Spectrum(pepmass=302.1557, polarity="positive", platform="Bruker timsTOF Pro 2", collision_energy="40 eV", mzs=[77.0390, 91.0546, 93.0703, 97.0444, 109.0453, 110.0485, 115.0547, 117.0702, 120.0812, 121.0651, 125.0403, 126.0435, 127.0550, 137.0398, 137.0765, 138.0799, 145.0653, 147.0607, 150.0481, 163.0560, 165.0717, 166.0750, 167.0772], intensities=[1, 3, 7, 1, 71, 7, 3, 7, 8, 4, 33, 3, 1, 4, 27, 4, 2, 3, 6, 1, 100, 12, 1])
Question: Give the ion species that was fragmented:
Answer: [M+H]+
Question: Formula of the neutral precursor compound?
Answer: C18H20FNO2
Question: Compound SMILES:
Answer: OCc1ccccc1CNC1CCCOc2cc(F)ccc21
Question: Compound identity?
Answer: (2-{[(8-fluoro-2,3,4,5-tetrahydro-1-benzoxepin-5-yl)amino]methyl}phenyl)methanol
